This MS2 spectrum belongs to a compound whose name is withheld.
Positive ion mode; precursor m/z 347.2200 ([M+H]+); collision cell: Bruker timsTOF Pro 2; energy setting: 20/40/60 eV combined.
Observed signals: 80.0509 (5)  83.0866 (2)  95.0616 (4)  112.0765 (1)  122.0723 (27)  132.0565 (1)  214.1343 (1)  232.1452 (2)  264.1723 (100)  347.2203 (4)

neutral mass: 346.2117
precursor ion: C17H27N6O2+
fragments: 264.1723 C14H22N3O2+; 122.0723 C6H8N3+; 80.0509 C5H6N+
formula: C17H26N6O2
rdbe: 8
groups: methoxy; tertiary amine; pyrrolidine
smiles: COC1CC(c2nncn2C)N(Cc2noc(C3CCCCC3)n2)C1
name: 5-cyclohexyl-3-{[(2S,4R)-4-methoxy-2-(4-methyl-4H-1,2,4-triazol-3-yl)pyrrolidin-1-yl]methyl}-1,2,4-oxadiazole
